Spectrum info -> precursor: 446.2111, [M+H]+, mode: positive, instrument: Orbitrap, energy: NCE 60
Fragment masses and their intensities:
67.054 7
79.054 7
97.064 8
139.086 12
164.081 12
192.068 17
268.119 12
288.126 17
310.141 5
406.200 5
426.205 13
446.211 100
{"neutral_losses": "FH (hydrogen fluoride) to 426.205", "formula": "C21H25F2N7O2", "smiles": "Nc1cc(C(F)F)c(-c2nc(N3C4CCC3COC4)nc(N3C4CCC3COC4)n2)cn1"}
